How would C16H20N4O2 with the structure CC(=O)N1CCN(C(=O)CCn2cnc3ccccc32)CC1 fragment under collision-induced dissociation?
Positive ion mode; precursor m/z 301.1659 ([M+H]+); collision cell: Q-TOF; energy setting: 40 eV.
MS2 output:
TALL (above 30% of base peak):
112.0763 113.0715 183.1137
MEDIUM (5-30%):
70.0661 129.1029 141.1032 165.1024
SHORT (below 5%):
87.0925 98.0601 111.0922 145.0400 155.0816 173.0719
